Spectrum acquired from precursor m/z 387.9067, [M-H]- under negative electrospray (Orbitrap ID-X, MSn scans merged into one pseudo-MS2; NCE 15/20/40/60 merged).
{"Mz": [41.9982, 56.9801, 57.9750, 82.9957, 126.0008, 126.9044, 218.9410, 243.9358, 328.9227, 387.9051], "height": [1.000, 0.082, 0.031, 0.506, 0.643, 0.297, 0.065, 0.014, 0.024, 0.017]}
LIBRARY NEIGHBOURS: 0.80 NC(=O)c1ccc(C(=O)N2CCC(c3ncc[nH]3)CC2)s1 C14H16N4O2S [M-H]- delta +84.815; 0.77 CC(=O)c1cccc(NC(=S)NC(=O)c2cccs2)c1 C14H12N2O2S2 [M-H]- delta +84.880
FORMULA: C11H8IN3OS2
SMILES: O=C(NC(=S)Nc1ccc(I)cn1)c1cccs1
